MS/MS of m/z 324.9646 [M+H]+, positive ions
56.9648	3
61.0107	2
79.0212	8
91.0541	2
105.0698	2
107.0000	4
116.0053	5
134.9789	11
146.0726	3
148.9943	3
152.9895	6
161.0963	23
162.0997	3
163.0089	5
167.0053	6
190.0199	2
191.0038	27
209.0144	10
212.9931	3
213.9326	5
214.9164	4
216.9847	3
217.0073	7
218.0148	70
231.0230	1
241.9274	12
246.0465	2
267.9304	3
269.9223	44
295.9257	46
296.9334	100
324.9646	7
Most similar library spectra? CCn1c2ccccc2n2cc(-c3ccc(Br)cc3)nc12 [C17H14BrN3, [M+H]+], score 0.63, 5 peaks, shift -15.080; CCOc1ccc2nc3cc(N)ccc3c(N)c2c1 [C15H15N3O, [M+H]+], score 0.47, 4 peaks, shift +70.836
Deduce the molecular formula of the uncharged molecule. C12H9BrN2O2S
Tentative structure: CCOc1c(Br)ccc2c1sc1nc[nH]c(=O)c12
Which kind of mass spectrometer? Orbitrap ID-X
Which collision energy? 45% (normalized)
